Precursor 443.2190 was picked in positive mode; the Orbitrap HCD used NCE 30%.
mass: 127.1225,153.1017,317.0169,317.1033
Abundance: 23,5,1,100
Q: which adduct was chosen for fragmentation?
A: [M+H]+
Q: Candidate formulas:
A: C25H26N6O2 (0.0 ppm), C15H32F5N4O3P (-3.4 ppm), C15H33ClFN8O2P (-4.4 ppm), C12H30F4N8O3S (+4.4 ppm); 74 CHNOPSFCl formulas within 5 ppm
Q: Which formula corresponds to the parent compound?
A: C25H26N6O2
Q: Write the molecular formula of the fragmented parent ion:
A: C25H27N6O2+
Q: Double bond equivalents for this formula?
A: 16
Q: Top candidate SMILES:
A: C#Cc1cccc(Nc2ncnc3cc(OC)c(NC(=O)N4CC5CCN(C)C5C4)cc23)c1
Q: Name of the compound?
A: Theliatinib
